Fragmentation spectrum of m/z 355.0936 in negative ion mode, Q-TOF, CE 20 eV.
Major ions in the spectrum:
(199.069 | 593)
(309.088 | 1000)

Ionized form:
[M+HCOO]-
Formula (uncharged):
C15H16F2N2OS
Fragment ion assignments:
309.088 C15H15F2N2OS-; 199.069 C9H9F2N2O-
SMILES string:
CC(Nc1ccc(F)c(F)c1)C(=O)NCCc1cccs1
Assigned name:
2-[(3,4-difluorophenyl)amino]-N-[2-(thiophen-2-yl)ethyl]propanamide
